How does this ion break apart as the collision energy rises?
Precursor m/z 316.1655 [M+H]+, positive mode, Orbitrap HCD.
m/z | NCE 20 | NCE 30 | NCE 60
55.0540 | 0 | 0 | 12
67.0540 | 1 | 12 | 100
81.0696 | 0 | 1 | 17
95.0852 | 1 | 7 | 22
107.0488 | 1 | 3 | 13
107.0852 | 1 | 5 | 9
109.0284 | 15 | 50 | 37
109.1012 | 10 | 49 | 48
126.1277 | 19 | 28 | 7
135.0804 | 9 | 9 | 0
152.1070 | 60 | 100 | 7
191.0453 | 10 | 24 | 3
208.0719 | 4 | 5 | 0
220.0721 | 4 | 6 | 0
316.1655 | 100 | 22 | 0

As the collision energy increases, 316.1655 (C17H22N3O3+) gives way to 67.0540 (C5H7+) as the dominant ion.
1. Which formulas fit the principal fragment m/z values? 191.0453 C9H7N2O3+, 152.1070 C9H14NO+, 126.1277 C8H16N+, 109.1012 C8H13+, 107.0488 C7H7O+, 95.0852 C7H11+, 81.0696 C6H9+, 67.0540 C5H7+
2. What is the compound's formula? C17H21N3O3
3. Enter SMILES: Cc1occc1-c1cc(NC(=O)N2CC3CCCCC3C2)no1
